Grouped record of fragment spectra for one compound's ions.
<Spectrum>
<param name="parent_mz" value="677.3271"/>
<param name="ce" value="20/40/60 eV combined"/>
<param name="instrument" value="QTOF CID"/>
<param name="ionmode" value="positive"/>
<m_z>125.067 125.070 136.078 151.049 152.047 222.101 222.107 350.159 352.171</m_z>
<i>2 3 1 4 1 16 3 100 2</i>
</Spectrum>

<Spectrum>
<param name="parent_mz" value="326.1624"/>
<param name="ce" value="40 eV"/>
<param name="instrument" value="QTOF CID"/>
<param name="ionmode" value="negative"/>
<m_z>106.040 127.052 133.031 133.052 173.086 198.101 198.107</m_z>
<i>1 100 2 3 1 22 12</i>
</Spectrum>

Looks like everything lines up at 327.1689 from 677.3271 as [2M+Na]+, 327.1697 from 326.1624 as [M-H]- neutral.
{"formula": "C17H21N5O2", "fragments": "from the [M-H]- precursor, 127.052 C5H7N2O2-", "name": "N-ethyl-2-[({2-phenyl-2H,4H,5H,6H-cyclopenta[c]pyrazol-3-yl}carbamoyl)amino]acetamide", "smiles": "CCNC(=O)CNC(=O)Nc1c2c(nn1-c1ccccc1)CCC2"}
